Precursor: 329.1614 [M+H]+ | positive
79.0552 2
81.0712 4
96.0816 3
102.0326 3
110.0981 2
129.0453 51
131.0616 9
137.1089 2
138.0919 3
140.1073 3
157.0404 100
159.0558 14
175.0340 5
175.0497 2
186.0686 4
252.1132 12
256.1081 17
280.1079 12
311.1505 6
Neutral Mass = 328.1535
Candidate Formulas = C17H20N4O3 (+1.8 ppm), C12H21ClN8O (+4.4 ppm), C12H26FN2O5P (-6.7 ppm); 45 CHNOPSFCl formulas within 10 ppm
Formula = C17H20N4O3
Precursor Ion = C17H21N4O3+
Smiles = CNC(=O)CC1(O)CCCN(C(=O)c2ccnc3ccncc23)C1
Instrument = Bruker timsTOF Pro 2
Collision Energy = 40 eV
Ccs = 172.5
